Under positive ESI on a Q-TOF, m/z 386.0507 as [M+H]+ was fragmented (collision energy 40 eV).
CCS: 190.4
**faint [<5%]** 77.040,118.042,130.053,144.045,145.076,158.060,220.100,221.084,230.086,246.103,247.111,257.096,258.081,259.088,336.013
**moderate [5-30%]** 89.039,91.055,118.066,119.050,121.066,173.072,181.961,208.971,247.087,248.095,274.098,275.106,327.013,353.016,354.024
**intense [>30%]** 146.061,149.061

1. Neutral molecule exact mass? 385.0426
2. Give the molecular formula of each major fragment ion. 354.024 C17H13BrN3O+, 275.106 C17H13N3O+, 274.098 C17H12N3O+, 149.061 C9H9O2+, 146.061 C9H8NO+, 121.066 C8H9O+, 91.055 C7H7+, 89.039 C7H5+
3. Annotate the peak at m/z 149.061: C9H9O2+
4. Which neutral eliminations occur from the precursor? CH4O (methanol) to 354.024
5. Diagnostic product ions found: 91.055 = benzyl/tropylium
6. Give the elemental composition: C18H16BrN3O2
7. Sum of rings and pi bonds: 12
8. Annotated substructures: amide, methoxy, benzene ring, pyrazole, aryl bromide
9. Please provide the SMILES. COCc1cccc(C(=O)Nc2cnn(-c3ccccc3Br)c2)c1
10. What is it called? N-[1-(2-bromophenyl)-1H-pyrazol-4-yl]-3-(methoxymethyl)benzamide
